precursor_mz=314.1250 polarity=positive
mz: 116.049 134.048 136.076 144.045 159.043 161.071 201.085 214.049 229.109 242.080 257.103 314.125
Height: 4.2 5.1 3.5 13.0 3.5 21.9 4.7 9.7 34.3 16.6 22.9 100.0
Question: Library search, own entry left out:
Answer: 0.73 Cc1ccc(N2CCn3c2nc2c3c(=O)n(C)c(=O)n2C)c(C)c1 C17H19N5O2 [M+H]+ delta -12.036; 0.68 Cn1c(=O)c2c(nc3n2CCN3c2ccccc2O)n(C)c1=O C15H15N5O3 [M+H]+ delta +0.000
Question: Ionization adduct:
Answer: [M+H]+
Question: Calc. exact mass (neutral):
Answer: 313.1175
Question: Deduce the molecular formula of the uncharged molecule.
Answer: C15H15N5O3
Question: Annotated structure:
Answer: Cn1c(=O)c2c(nc3n2CCN3c2cccc(O)c2)n(C)c1=O
Question: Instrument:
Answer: Bruker timsTOF Pro 2
Question: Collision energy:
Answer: stepped 20/40/60 eV
Question: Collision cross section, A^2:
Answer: 173.4
